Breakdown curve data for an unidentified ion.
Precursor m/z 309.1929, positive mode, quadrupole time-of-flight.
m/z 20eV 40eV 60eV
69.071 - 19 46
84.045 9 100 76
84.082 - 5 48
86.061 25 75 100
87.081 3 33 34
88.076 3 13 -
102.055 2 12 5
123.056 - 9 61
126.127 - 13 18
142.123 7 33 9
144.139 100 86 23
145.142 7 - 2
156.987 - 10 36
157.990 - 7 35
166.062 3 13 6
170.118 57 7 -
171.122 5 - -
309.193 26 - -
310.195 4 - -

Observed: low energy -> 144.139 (C8H18NO+) base peak; high energy -> 86.061 (C4H8NO+) base peak.
What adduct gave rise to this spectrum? [M+H]+. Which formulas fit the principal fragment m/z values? 170.118 C9H16NO2+; 166.062 C7H8N3O2+; 144.139 C8H18NO+; 142.123 C8H16NO+; 126.127 C8H16N+; 123.056 C6H7N2O+; 102.055 C4H8NO2+; 88.076 C4H10NO+. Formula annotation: C15H24N4O3. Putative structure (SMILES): CC(C)C1CN(C(=O)NCc2noc(C3CC3)n2)CCCO1.
